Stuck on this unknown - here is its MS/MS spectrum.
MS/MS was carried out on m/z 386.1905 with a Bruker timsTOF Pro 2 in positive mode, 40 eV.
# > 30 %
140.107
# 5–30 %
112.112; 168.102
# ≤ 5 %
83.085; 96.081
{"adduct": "[M+H]+", "formula": "C21H27N3O2S", "groups": "amide, lactam, benzene ring, thiazole", "smiles": "Cc1nc(-c2ccc(CCNC(=O)CN3CCCCCCC3=O)cc2)cs1"}
